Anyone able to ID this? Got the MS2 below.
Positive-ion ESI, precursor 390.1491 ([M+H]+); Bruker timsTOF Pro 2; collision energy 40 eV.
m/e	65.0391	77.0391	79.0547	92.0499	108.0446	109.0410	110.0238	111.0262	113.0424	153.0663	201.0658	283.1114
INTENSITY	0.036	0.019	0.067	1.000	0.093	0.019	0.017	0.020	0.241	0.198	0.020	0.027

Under [M+H]+, neutral M equals 390.1491 - 1.0073 = 389.1418 Da.
Mass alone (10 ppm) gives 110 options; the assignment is C19H23N3O4S, error +2.3 ppm, RDBE 10.
The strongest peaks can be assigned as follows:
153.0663 C7H9N2O2+, loss of C12H15NO2S
108.0446 C6H6NO+, loss of C13H18N2O3S
92.0499 C6H6N+, loss of C13H18N2O4S
79.0547 C6H7+, loss of C13H17N3O4S
65.0391 C5H5+, loss of C14H19N3O4S
Pieces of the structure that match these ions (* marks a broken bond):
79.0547 *c1ccccc1
We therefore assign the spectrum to Cc1conc1C(=O)N1CCOC2(CCS(=O)(=Nc3ccccc3)CC2)C1, a compound of formula C19H23N3O4S.
